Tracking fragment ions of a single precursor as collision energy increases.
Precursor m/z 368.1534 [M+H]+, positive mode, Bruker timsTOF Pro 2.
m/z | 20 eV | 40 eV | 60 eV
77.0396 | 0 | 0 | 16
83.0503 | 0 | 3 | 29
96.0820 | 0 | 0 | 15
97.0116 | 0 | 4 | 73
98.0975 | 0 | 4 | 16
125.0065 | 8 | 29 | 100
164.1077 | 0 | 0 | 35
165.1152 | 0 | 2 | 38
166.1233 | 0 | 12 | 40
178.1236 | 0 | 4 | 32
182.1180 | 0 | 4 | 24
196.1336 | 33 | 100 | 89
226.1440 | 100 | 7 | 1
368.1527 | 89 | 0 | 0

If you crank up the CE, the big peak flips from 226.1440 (C12H20NO3+) to 125.0065 (C6H5OS+).
- Suggest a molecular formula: C18H25NO5S
- Which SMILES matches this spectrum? C1(C(=O)N2CCCC(CO)C2)(S(=O)(=O)c2ccccc2)CCOCC1
